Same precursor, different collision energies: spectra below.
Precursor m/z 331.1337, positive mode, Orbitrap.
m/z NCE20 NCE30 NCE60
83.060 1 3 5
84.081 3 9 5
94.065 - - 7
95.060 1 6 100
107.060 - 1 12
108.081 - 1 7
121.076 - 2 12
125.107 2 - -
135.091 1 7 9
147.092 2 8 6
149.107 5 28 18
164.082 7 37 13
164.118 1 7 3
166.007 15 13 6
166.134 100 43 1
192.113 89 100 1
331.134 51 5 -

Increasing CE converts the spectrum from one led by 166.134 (C9H16N3+) to one led by 95.060 (C5H7N2+).
{"adduct": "[M+H]+", "formula": "C15H18N6OS", "smiles": "Cc1nsc(NC(=O)N2CCC(c3cnn(C)c3)CC2)c1C#N"}
